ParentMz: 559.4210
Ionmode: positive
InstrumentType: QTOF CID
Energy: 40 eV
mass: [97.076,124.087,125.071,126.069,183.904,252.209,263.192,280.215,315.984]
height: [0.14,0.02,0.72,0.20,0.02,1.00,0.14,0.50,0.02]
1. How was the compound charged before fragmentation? [2M+H]+
2. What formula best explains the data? C14H25N5O
3. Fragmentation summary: 280.215 C14H26N5O+
4. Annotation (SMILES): NCCCn1cc(C(=O)NCCC2CCCCC2)nn1
5. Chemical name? 1-(3-aminopropyl)-N-(2-cyclohexylethyl)-1H-1,2,3-triazole-4-carboxamide
